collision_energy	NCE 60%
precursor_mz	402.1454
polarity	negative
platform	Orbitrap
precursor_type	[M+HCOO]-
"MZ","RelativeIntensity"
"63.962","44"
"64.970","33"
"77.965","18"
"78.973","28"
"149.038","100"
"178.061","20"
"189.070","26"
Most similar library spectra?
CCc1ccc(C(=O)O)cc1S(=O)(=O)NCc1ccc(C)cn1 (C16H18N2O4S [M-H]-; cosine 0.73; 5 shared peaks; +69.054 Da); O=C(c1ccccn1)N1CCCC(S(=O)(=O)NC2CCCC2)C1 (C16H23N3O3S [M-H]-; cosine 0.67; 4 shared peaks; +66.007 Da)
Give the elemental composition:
C14H23N5O4S
Identify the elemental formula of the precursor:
C15H24N5O6S-
Major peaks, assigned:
189.070 C7H13N2O2S-, 178.061 C8H8N3O2-, 78.973 HNO2S-, 77.965 NO2S-, 64.970 HO2S-, 63.962 O2S-
Molecular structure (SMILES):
Cn1c(N2CCC(NS(=O)(=O)N3CCCC3)C2)cc(=O)n(C)c1=O
